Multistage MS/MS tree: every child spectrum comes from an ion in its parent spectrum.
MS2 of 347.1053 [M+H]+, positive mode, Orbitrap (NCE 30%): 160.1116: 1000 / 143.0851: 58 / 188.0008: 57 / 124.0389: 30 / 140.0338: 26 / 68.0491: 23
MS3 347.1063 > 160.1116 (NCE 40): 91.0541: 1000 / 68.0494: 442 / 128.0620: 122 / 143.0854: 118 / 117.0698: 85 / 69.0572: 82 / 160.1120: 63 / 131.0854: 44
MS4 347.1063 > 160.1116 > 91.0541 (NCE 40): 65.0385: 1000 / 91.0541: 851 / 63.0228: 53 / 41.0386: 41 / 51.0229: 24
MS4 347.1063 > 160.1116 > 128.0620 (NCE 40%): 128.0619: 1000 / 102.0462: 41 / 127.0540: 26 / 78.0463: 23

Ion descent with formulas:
C17H19N2O4S+ -(C6H5NO4S)-> C11H14N+ -(C4H7N)-> C7H7+
C17H19N2O4S+ -(C6H5NO4S)-> C11H14N+ -(CH6N)-> C10H8+
Proposed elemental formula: C17H18N2O4S. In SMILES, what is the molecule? O=C(O)c1cncc(S(=O)(=O)N2CCC(Cc3ccccc3)C2)c1.
